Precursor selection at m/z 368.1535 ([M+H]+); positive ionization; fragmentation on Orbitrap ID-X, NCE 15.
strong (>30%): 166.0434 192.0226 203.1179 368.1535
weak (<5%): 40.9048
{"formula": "C19H21N5OS", "groups": "amide; primary amine; benzene ring; pyrrolidine; pyrazole; thiazole", "smiles": "Cn1cc(-c2ncc(C(=O)N3CC(CN)C(c4ccccc4)C3)s2)cn1"}
